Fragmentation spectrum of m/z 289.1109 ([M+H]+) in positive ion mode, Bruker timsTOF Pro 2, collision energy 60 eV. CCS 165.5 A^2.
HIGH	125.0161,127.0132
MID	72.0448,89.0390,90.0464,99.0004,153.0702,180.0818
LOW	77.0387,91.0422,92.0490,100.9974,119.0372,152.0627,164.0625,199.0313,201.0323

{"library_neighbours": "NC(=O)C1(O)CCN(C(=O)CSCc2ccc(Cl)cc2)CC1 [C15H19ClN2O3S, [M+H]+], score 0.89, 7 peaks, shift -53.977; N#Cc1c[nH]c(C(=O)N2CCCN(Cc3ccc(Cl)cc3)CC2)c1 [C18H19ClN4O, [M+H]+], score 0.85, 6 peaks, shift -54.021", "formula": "C16H17ClN2O", "fragments": "180.0818 C13H10N+, 125.0161 C7H6Cl+, 90.0464 C7H6+, 89.0390 C7H5+, 72.0448 C3H6NO+", "name": "3-{[(2-chlorophenyl)methyl]amino}-N,N-dimethylbenzamide", "smiles": "CN(C)C(=O)c1cccc(NCc2ccccc2Cl)c1"}
